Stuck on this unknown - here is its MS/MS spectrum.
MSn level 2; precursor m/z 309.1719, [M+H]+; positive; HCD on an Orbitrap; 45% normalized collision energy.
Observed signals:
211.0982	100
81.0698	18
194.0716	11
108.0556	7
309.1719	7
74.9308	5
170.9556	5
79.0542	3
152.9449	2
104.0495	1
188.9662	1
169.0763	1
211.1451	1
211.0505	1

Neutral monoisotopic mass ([M+H]+): 309.1719 - 1.0073 = 308.1646 Da
5 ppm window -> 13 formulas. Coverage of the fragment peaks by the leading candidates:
C15H29FOS2 +0.8 ppm, 75%
C18H20N4O +3.0 ppm, 90%
C14H25FO6 +3.6 ppm, 75%
C8H18F2N10O +4.3 ppm, 90%
Tie-break: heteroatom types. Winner C18H20N4O (+3.0 ppm, RDBE 11); runner-up C8H18F2N10O needs more element kinds.
Interpretation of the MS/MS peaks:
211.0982 C12H11N4+, loss of C6H10O
194.0716 C12H8N3+, loss of C6H13NO
81.0698 C6H9+, loss of C12H12N4O
Explained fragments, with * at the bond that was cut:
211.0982 *Nc1nc(-c2ccccc2)nc2[nH]ccc12
194.0716 *c1nc(-c2ccccc2)nc2[nH]ccc12
81.0698 *C1CCC(*)CC1
Final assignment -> Derenofylline, C18H20N4O, c12nc(-c3ccccc3)nc(NC3CCC(O)CC3)c1cc[nH]2
Is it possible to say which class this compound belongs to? Pyrrolopyrimidines / Pyrrolo2,3-dpyrimidines
